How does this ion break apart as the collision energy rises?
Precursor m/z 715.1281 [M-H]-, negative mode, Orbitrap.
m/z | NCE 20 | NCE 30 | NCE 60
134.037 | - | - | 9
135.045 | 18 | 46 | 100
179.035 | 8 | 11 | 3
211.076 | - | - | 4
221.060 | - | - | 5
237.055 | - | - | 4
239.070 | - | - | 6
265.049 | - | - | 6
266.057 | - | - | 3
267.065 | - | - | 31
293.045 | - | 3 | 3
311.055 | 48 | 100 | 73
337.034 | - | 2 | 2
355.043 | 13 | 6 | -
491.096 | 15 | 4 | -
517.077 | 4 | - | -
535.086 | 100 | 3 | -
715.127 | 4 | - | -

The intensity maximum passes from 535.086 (C27H19O12-) at low energy to 135.045 (C8H7O2-) at high energy.
{"formula": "C36H28O16", "class": "Phenylpropanoids and polyketides / 2-arylbenzofuran flavonoids", "smiles": "O=C(C=Cc1cc(O)c2oc(-c3ccc(O)c(O)c3)c(C(=O)OC(Cc3ccc(O)c(O)c3)C(=O)O)c2c1)OC(Cc1ccc(O)c(O)c1)C(=O)O", "name": "Schizotenuin A", "reported_from": "Lycopus lucidus, Lycopus asper"}
